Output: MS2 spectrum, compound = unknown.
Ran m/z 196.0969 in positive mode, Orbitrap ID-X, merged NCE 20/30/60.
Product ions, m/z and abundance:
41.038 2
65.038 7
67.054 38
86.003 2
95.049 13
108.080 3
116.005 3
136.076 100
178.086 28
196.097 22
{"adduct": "[M+H]+", "formula": "C10H13NO3", "groups": "carboxylic acid", "smiles": "Cc1nc2c(o1)CCCC2CC(=O)O", "name": "2-(2-methyl-4,5,6,7-tetrahydro-1,3-benzoxazol-4-yl)acetic acid"}
